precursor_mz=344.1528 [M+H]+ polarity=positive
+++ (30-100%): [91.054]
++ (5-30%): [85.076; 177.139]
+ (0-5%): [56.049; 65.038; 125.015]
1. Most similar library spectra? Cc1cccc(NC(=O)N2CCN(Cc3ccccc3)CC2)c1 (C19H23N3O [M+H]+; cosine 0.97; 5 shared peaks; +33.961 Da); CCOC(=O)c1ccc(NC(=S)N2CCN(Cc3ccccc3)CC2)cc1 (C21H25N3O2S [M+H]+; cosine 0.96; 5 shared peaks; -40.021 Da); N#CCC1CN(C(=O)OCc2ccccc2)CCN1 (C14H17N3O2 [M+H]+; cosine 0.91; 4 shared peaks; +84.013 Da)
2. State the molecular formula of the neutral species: C19H22ClN3O
3. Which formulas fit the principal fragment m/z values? 177.139 C11H17N2+; 91.054 C7H7+; 85.076 C4H9N2+; 56.049 C3H6N+
4. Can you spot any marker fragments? 125.015 = chlorobenzyl, 91.054 = benzyl/tropylium
5. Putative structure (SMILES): O=C(NCc1ccc(Cl)cc1)N1CCN(Cc2ccccc2)CC1
6. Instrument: Orbitrap ID-X
7. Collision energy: NCE 60%
